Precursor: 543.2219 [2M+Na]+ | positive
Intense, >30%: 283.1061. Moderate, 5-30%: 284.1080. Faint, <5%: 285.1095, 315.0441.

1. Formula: C14H16N2O3
2. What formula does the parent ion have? C28H32N4NaO6+
3. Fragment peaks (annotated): 283.1061 C14H16N2NaO3+
4. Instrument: Bruker timsTOF Pro 2
5. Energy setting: 20/40/60 eV combined
6. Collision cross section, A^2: 224.4
